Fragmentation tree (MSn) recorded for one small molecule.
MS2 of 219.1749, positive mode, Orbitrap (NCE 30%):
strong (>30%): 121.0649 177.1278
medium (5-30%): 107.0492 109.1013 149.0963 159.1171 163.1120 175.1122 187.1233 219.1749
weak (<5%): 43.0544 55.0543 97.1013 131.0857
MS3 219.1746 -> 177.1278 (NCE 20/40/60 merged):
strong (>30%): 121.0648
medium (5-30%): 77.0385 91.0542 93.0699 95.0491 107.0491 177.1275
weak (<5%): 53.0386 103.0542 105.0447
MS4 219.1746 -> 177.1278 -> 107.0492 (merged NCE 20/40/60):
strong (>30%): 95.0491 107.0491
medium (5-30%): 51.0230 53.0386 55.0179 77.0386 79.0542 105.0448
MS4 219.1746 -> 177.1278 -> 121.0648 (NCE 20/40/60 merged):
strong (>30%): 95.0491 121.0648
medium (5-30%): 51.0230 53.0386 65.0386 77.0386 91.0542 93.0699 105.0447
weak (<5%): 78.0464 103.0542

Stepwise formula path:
C15H23O+ -(C3H6)-> C12H17O+ -(C5H10)-> C7H7O+
C15H23O+ -(C3H6)-> C12H17O+ -(C4H8)-> C8H9O+
1. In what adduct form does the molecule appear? [M+H]+
2. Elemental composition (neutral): C15H22O
3. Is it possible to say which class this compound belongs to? Prenol lipids / Sesquiterpenoids
4. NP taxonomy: Terpenoids / Sesquiterpenoids
5. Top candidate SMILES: C1(C)CCCC2=CC(=O)C3C(C3(C)C)C21C
6. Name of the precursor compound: Aristolone
